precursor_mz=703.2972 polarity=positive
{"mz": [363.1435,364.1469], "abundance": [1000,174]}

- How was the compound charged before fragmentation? [2M+Na]+
- State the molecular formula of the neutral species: C18H20N4O3
- Assign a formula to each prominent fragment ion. 363.1435 C18H20N4NaO3+
- Instrument: Bruker timsTOF Pro 2
- CE: 40 eV
- CCS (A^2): 253.0
